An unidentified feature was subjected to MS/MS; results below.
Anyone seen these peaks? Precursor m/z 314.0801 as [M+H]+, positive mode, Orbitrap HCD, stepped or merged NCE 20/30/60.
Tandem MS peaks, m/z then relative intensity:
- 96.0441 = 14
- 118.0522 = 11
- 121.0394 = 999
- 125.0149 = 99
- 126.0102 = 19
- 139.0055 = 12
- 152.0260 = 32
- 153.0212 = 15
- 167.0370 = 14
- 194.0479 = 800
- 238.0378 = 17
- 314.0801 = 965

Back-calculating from [M+H]+, 314.0801 - 1.0073 yields a neutral mass of 313.0728 Da.
Formula: C15H12ClN5O, -0.7 ppm, RDBE 12 (one of 30 candidates at 5 ppm).
Which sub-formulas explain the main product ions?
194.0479 C9H9ClN3+, loss of C6H4N2O
125.0149 C7H6Cl+, loss of C8H7N5O; chlorobenzyl
121.0394 C6H5N2O+, loss of C9H8ClN3
Substructure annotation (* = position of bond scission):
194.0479 *c1nc(C)n(-c2cccc(Cl)c2)n1
121.0394 *C(=O)Nc1cccnc1
The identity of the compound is Cc1nc(C(=O)Nc2cccnc2)nn1-c1cccc(Cl)c1, formula C15H12ClN5O.
